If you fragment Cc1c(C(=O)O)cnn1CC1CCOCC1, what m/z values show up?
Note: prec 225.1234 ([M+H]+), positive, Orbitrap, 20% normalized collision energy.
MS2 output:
99.0801 100 C6H11O+
225.1234 97 C11H17N2O3+
81.0695 15 C6H9+
69.0695 9 C5H9+
127.0499 7 C5H7N2O2+
207.1128 5 C11H15N2O2+
57.0332 5 C3H5O+
43.0176 4 C2H3O+
